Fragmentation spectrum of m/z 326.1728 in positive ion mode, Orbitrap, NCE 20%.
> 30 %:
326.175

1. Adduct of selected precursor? [M+Na]+
2. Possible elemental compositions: C18H25NO3 (+0.4 ppm), C15H26FNO4 (-3.3 ppm), C12H26N5O2P (+3.9 ppm), C13H25F4NO2 (+4.7 ppm); 8 CHNOPSFCl formulas within 5 ppm
3. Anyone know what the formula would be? C18H25NO3
